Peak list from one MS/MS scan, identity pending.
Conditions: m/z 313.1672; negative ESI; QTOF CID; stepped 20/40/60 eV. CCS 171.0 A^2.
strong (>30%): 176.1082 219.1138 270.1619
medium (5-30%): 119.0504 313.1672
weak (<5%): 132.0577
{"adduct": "[M-H]-", "neutral_mass": "314.1743", "precursor_ion": "C17H21N4O2-", "fragments": "219.1138 C12H15N2O2-; 176.1082 C11H14NO-; 119.0504 C8H7O-", "formula": "C17H22N4O2", "rdbe": "9", "groups": "phenol; urea; benzene ring; piperidine; pyrazole", "smiles": "Cc1n[nH]cc1CNC(=O)N1CCC(c2ccc(O)cc2)CC1"}
